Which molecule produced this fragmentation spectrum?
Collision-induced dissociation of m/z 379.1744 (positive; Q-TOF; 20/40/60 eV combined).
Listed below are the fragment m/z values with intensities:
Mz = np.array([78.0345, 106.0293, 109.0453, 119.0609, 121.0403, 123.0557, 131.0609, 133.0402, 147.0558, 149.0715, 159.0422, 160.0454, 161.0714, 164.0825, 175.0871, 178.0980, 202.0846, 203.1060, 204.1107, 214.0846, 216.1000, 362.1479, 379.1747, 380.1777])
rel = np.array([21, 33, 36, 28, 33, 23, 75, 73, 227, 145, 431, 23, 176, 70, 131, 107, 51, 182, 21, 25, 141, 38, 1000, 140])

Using [M+H]+, the arithmetic 379.1744 - 1.0073 gives 378.1671 Da for M.
Neutral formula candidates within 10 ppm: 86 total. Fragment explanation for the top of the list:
C19H21F3N4O +1.0 ppm, 91%
C14H19FN10O2 -1.4 ppm, 90%
C17H18N10O +1.6 ppm, 89%
C16H22F4N4O2 -2.0 ppm, 89%
C15H23N8O2P -2.7 ppm, 89%
The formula C19H21F3N4O best accounts for the observed fragments, at +1.0 ppm and RDBE 10.
Diagnostic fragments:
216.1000 C11H13F3N+, loss of C8H9N3O
178.0980 C9H12N3O+, loss of C10H10F3N
175.0871 C10H11N2O+, loss of C9H11F3N2
161.0714 C9H9N2O+, loss of C10H13F3N2
159.0422 C8H6F3+, loss of C11H16N4O
149.0715 C8H9N2O+, loss of C11H13F3N2
147.0558 C8H7N2O+, loss of C11H15F3N2
Cleaved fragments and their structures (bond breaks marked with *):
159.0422 *Cc1ccc(C(F)(F)F)cc1
Annotation: NC(=O)c1cccnc1N1CCCN(Cc2ccc(C(F)(F)F)cc2)CC1, C19H21F3N4O
